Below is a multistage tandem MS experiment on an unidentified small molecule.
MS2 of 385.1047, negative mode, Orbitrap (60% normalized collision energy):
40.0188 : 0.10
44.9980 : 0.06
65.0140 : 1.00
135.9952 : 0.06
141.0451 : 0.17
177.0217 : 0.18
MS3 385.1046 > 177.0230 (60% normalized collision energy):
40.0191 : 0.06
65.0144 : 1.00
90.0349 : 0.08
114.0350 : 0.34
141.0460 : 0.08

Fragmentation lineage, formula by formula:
C17H17ClF3N4O- -(C8H11F3N2O)-> C9H6ClN2-
Ionized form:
[M-H]-
Molecular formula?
C17H18ClF3N4O
Report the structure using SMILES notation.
C(F)(F)(F)CN1CCC(CNC(=O)c2cc(-c3ccccc3Cl)n[nH]2)C1
